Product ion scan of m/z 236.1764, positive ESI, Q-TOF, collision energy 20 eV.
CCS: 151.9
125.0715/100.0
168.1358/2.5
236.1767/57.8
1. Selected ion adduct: [M+H-NH3]+
2. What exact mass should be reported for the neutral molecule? 252.1950
3. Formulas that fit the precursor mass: C10H25FN4O2 (-1.9 ppm), C13H24N4O (+2.6 ppm)
4. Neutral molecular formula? C13H24N4O
5. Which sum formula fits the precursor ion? C13H22N3O+
6. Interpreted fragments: 125.0715 C6H9N2O+
7. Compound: 1-(3-aminoazocan-1-yl)-3-(1H-pyrazol-1-yl)propan-2-ol
8. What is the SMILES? NC1CCCCCN(CC(O)Cn2cccn2)C1
